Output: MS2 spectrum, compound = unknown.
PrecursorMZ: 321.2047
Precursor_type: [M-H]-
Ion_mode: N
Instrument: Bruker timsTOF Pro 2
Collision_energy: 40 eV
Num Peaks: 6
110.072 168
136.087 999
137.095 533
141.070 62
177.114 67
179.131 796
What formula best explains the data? C15H26N6O2
Translate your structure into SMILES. CC(NC(=O)N1CCn2c(C(C)C)nnc2C1C)C(=O)N(C)C
